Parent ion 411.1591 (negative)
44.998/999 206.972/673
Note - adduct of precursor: [M+Cl]-
Neutral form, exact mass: 376.1899
Q: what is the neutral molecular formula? C22H24N4O2
What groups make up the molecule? nitrile; urea; benzene ring; pyridine; pyrrolidine
SMILES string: N#Cc1ccc(OC2CCN(C(=O)NC(c3ccccc3)C3CCC3)C2)nc1
Instrument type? Orbitrap ID-X
Collision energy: NCE 20
